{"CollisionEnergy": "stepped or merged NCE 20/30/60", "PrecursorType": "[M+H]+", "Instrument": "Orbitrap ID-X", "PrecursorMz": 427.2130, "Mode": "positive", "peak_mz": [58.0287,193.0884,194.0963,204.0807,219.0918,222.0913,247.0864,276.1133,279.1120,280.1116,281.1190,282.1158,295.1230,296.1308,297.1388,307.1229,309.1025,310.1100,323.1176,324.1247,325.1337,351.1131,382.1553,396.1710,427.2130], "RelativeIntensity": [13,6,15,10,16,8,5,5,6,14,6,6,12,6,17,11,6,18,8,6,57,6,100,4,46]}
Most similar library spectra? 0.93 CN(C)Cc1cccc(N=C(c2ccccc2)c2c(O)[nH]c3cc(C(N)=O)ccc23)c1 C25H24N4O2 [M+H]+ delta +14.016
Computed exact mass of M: 426.2056
Possible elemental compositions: C26H26N4O2 (+0.3 ppm), C16H32FN4O6P (+3.2 ppm), C25H30O6 (+3.5 ppm), C24H31N2O3P (-3.5 ppm), C21H34F4S2 (+4.5 ppm); 60 CHNOPSFCl formulas within 5 ppm
Which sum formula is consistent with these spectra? C26H26N4O2
Top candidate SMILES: CNC(=O)c1ccc2c(C(=Nc3cccc(CN(C)C)c3)c3ccccc3)c(O)[nH]c2c1
Chemical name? MEK inhibitor
